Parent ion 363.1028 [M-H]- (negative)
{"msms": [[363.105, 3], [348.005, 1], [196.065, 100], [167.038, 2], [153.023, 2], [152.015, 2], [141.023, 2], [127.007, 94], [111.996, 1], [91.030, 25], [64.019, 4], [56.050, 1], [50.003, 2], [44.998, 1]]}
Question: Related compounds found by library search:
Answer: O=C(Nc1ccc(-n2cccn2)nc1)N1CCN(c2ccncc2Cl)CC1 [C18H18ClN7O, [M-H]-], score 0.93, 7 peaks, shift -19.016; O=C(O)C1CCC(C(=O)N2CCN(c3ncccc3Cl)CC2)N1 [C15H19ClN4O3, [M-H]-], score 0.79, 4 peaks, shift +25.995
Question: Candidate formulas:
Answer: C16H18FN4O3P (+0.1 ppm), C17H18ClFN4O2 (-0.4 ppm), C17H17F5O3 (+0.8 ppm), C15H22F2N2O2S2 (+2.7 ppm), C11H22F2N2O7S (-4.1 ppm); 61 CHNOPSFCl formulas within 5 ppm
Question: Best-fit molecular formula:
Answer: C17H18ClFN4O2
Question: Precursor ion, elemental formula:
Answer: C17H17ClFN4O2-
Question: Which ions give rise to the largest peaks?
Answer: 196.065 C9H11ClN3-, 127.007 C5H4ClN2-, 91.030 C5H3N2-
Question: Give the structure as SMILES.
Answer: COc1ccc(NC(=O)N2CCN(c3ccncc3Cl)CC2)cc1F
Question: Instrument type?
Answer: Orbitrap ID-X, MSn scans merged into one pseudo-MS2
Question: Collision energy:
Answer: stepped or merged NCE 20/30/40/60
